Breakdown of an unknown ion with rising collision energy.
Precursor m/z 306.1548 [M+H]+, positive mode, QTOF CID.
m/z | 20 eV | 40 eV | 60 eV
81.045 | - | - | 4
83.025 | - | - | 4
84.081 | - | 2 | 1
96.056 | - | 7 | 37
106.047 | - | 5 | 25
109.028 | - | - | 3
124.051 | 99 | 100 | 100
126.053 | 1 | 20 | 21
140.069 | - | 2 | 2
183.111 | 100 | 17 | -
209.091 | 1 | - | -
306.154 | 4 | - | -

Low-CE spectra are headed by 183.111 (C7H14F3N2+); high-CE spectra are headed by 124.051 (C5H6N3O+).
Major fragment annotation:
183.111 C7H14F3N2+, 126.053 C4H7F3N+, 124.051 C5H6N3O+, 106.047 C4H6F2N+, 96.056 C4H6N3+
Formula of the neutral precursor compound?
C12H18F3N5O
Output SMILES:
CC1CN(C(=O)Nc2ccn(C)n2)CCN1CC(F)(F)F
